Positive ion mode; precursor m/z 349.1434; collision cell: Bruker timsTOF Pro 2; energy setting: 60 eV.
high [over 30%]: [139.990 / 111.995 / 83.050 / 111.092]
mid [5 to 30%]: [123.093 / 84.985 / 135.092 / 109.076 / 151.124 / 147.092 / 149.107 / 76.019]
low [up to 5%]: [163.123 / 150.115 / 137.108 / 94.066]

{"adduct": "[M+H]+", "formula": "C17H21ClN4O2", "precursor_ion": "C17H22ClN4O2+", "fragments": "151.124 C9H15N2+; 139.990 C6H3ClNO+; 135.092 C8H11N2+; 123.093 C7H11N2+; 111.995 C5H3ClN+; 111.092 C6H11N2+; 109.076 C6H9N2+; 83.050 C5H7O+", "groups": "amide; pyridine; pyrazole; aryl chloride", "smiles": "Cc1nn(C)c(C)c1C1OCCC1CNC(=O)c1ccncc1Cl"}
